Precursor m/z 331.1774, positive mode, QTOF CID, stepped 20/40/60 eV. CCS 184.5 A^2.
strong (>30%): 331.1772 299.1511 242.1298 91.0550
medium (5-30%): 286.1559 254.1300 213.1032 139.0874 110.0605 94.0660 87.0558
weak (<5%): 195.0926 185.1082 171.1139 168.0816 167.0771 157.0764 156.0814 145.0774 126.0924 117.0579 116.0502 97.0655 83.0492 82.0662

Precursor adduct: [M+H]+. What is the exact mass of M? 330.1692. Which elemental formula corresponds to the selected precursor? C17H23N4O3+. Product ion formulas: 299.1511 C16H19N4O2+, 286.1559 C16H20N3O2+, 242.1298 C14H16N3O+, 213.1032 C13H13N2O+, 91.0550 C7H7+. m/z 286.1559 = C16H20N3O2+. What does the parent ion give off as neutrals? CH4O (methanol) to 299.1511, CH3NO (formamide (or NH3 + CO)) to 286.1559. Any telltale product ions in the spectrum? 91.0550 = benzyl/tropylium. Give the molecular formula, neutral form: C17H22N4O3. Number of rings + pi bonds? 9. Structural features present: amide; methoxy; tertiary amine; benzene ring; piperidine. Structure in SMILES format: COC1(c2nc(Cc3ccccc3)no2)CCN(CC(N)=O)CC1.
